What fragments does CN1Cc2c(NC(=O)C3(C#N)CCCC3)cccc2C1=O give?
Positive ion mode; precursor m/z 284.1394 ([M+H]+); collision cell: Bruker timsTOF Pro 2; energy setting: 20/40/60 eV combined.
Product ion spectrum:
{"mzs": [77.039, 104.050, 106.066, 118.066, 119.061, 132.045, 133.077, 146.061, 160.040, 161.071, 162.079, 189.066, 199.123, 241.097, 284.140], "intensities": [3, 5, 4, 3, 7, 6, 5, 3, 6, 19, 29, 28, 5, 3, 100], "ion": ["C6H5+", "C7H6N+", "C7H8N+", "C8H8N+", "C7H7N2+", "C8H6NO+", "C8H9N2+", "C9H8NO+", "C9H6NO2+", "C9H9N2O+", "C9H10N2O+", "C10H9N2O2+", "C13H15N2+", "C14H13N2O2+", "C16H18N3O2+"]}
